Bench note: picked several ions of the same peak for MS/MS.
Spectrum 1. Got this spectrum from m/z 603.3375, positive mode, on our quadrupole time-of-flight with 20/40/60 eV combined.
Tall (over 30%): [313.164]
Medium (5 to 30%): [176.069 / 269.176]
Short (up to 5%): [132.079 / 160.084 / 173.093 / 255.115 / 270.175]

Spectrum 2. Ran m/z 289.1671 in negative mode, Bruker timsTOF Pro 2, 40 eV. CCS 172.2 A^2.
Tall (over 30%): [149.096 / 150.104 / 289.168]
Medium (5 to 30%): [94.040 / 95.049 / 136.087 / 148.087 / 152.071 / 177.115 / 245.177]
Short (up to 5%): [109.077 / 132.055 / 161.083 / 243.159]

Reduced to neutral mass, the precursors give 290.1741 from 603.3375 as [2M+Na]+; 290.1744 from 289.1671 as [M-H]-.
{"formula": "C15H22N4O2", "fragments": "from the [M-H]- precursor, 152.071 C8H10NO2-, 150.104 C8H12N3-, 148.087 C8H10N3-, 136.087 C7H10N3-, 95.049 C6H7O-", "smiles": "O=C(O)C12CC1CCCN2Cc1nnc2n1CCCCC2"}
